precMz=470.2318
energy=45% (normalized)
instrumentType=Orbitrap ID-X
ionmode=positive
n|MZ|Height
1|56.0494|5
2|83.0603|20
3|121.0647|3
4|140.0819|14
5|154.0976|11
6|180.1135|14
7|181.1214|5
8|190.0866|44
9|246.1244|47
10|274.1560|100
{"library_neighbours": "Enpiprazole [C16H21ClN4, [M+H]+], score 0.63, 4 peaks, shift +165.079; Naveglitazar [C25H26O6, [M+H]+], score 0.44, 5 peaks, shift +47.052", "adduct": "[M+H]+", "formula": "C25H32ClN5O2", "fragments": "246.1244 C13H16N3O2+, 180.1135 C9H14N3O+, 154.0976 C7H12N3O+, 140.0819 C6H10N3O+, 121.0647 C8H9O+, 83.0603 C4H7N2+, 56.0494 C3H6N+", "rdbe": "12", "smiles": "CCc1nn(CCCN2CCN(c3cccc(Cl)c3)CC2)c(=O)n1CCOc1ccccc1", "name": "nefazodone"}
